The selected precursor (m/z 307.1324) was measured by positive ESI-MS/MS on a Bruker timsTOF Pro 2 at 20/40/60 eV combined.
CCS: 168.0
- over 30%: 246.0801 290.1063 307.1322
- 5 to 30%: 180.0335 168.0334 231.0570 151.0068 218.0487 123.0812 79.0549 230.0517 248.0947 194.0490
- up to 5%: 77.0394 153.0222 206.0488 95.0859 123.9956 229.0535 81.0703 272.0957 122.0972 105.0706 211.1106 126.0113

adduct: [M+H]+
formula: C15H19ClN4O
smiles: Cc1c(Cl)cnc(N2CCCC(CC(N)=O)CC2)c1C#N
